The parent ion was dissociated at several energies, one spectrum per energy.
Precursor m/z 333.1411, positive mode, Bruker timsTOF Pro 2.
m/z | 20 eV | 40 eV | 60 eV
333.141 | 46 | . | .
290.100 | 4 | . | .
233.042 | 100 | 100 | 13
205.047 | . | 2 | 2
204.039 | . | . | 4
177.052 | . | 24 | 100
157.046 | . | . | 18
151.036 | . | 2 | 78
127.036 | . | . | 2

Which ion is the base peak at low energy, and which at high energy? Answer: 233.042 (C13H7F2O2+) and 177.052 (C11H7F2+), respectively.
1. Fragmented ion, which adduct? [M+H]+
2. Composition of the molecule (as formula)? C18H18F2N2O2
3. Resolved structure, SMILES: C1CCN(C(=O)c2ccc(Oc3ccc(F)cc3F)cc2)CCN1
